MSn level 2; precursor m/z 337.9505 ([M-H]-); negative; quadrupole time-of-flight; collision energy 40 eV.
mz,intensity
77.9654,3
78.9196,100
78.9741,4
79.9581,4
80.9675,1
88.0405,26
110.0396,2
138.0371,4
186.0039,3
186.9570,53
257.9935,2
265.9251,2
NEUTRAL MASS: 338.9576
PRECURSOR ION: C10H10BrFNO4S-
FRAGMENTS: 186.9570 C7H5BrF-, 88.0405 C3H6NO2-, 79.9581 O3S-, 78.9741 HNO2S-, 78.9196 Br-
DIAGNOSTIC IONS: 78.9196 = bromide
FORMULA: C10H11BrFNO4S
RDBE: 5
GROUPS: carboxylic acid, sulfonamide, benzene ring, aryl fluoride, aryl bromide
SMILES: CC(NS(=O)(=O)Cc1cc(F)ccc1Br)C(=O)O
